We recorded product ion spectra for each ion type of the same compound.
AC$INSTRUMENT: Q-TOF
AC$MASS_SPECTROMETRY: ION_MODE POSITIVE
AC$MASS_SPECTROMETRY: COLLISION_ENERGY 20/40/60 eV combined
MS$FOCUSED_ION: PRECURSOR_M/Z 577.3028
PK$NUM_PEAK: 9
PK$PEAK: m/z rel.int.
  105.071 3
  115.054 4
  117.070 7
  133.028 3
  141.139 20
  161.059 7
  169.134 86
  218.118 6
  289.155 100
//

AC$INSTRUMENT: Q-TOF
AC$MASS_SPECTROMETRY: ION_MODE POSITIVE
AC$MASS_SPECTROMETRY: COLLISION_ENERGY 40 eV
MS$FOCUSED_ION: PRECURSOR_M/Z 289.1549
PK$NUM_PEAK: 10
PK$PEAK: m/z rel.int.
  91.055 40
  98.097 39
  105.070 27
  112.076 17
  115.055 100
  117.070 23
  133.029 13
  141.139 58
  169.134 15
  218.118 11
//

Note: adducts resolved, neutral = 288.1478 from 577.3028 as [2M+H]+, 288.1476 from 289.1549 as [M+H]+.
formula	C16H20N2O3
fragments	from the [2M+H]+ precursor, 289.155 C16H21N2O3+, 218.118 C13H16NO2+, 161.059 C10H9O2+, 117.070 C9H9+, 115.054 C9H7+
smiles	CC1C(=O)N(C)CCN1C(=O)c1ccccc1OC1CC1
name	4-(2-cyclopropoxybenzoyl)-1,3-dimethylpiperazin-2-one
